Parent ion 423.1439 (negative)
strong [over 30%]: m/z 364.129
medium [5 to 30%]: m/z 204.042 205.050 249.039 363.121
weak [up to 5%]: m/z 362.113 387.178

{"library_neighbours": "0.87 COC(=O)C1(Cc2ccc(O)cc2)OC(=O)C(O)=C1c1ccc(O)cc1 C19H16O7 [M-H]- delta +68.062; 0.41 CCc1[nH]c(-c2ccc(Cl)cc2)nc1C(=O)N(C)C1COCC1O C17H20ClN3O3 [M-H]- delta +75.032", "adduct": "[M-H]-", "formula": "C24H24O7", "fragments": "364.129 C22H20O5-, 363.121 C22H19O5-, 249.039 C12H9O6-, 205.050 C11H9O4-, 204.042 C11H8O4-", "instrument": "Orbitrap ID-X", "collision_energy": "20% (normalized)"}
